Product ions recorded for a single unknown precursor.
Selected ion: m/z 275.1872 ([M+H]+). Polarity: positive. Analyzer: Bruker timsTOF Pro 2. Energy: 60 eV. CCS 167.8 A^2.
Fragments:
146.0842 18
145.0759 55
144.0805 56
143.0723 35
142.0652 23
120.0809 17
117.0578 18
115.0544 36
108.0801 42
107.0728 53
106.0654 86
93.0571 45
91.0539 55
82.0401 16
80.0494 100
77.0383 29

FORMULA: C15H22N4O
NAME: 3-({[1-(2-methylphenyl)-1H-1,2,3-triazol-4-yl]methyl}amino)pentan-2-ol
SMILES: CCC(NCc1cn(-c2ccccc2C)nn1)C(C)O
